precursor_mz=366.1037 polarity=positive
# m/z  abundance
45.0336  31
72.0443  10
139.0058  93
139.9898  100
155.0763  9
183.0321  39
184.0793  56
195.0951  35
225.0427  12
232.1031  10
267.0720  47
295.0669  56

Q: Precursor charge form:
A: [M+H]+
Q: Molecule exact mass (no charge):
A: 365.0965
Q: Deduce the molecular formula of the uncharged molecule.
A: C17H20ClN3O2S
Q: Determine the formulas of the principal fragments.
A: 225.0427 C10H10ClN2O2+, 195.0951 C10H15N2S+, 184.0793 C9H14NOS+, 183.0321 C8H8ClN2O+, 139.9898 C6H3ClNO+, 139.0058 C6H4ClN2+, 72.0443 C3H6NO+, 45.0336 C2H5O+
Q: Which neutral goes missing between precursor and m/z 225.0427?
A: C7H11NS
Q: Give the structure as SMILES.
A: C1COC(c2nc(C(C)(C)C)cs2)CN1C(=O)c1ccncc1Cl
Q: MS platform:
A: Orbitrap ID-X
Q: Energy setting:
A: NCE 45
